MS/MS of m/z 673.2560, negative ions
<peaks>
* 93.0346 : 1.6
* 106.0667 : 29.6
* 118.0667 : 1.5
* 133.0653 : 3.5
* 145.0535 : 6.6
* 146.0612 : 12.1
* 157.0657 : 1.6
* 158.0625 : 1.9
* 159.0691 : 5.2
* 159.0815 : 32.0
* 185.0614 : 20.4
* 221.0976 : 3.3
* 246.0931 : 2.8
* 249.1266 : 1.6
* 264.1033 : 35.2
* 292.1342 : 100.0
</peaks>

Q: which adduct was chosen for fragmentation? [2M-H]-. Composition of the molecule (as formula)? C20H19NO4. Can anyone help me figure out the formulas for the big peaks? 292.1342 C19H18NO2-, 264.1033 C17H14NO2-, 159.0815 C11H11O-. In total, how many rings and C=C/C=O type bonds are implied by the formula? 12. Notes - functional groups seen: carboxylic acid; amide; benzene ring. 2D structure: O=C(O)Cc1cccc(NC(=O)C2CC23CCOc2ccccc23)c1. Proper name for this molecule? 2-(3-{[(3'R,4S)-2,3-dihydrospiro[1-benzopyran-4,1'-cyclopropan]-3'-yl]amido}phenyl)acetic acid. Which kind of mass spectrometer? Bruker timsTOF Pro 2. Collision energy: 60 eV. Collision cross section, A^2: 249.6.
